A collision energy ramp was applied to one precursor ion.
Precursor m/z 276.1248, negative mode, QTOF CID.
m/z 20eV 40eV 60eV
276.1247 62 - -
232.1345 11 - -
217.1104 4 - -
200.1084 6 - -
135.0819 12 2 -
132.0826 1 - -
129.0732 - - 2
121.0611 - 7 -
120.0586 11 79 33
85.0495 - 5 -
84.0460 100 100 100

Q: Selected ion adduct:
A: [M-H]-
Q: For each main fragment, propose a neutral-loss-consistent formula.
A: 232.1345 C14H18NO2-, 135.0819 C9H11O-, 120.0586 C8H8O-, 84.0460 C4H6NO-
Q: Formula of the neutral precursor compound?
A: C15H19NO4
Q: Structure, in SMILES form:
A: c1cc(OC)c(CCNC(=O)C2(C(=O)O)CC2)cc1C
